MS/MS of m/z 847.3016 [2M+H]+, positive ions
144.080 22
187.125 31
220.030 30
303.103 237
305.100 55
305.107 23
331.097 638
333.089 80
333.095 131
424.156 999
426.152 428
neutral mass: 423.1462
formula: C22H22ClN5O2
smiles: Cc1nn(-c2cccc(Cl)c2)nc1C(=O)N1CCC(C(=O)Nc2ccccc2)CC1
instrument: Bruker timsTOF Pro 2
collision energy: 40 eV
ccs: 287.8
